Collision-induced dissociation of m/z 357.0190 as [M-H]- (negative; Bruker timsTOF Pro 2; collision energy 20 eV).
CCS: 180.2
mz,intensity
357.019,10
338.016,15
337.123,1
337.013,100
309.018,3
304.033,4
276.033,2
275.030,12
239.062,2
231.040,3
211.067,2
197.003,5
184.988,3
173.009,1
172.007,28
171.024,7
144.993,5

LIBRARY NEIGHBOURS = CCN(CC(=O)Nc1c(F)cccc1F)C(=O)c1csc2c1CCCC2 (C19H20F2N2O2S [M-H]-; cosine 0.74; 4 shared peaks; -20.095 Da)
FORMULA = C14H12F2N2O3S2
GROUPS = amide, sulfonamide, thioether, benzene ring, aryl fluoride
SMILES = c1cc(S(N)(=O)=O)ccc1NC(=O)CSc1ccc(F)cc1F
